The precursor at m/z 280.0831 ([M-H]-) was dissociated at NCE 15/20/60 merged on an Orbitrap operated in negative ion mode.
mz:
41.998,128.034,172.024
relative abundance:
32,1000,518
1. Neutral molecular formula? C13H15NO6
2. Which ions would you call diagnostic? 41.998 = cyanate
3. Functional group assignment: carboxylic acid, carbamate, benzene ring
4. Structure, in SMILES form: O=C(O)CCC(NC(=O)OCc1ccccc1)C(=O)O
5. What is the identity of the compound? N-[(Benzyloxy)carbonyl]glutamic acid
